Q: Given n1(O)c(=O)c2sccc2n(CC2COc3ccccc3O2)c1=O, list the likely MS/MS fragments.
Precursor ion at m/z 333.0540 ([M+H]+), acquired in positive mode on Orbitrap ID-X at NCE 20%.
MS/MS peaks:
ProductMz | RA
----- | -----
333.0539 | 100
197.0013 | 3
185.0012 | 20
149.0593 | 65
148.0515 | 4
131.0487 | 8
121.0643 | 20
121.0280 | 54
119.0488 | 5
107.0488 | 7
103.0537 | 7
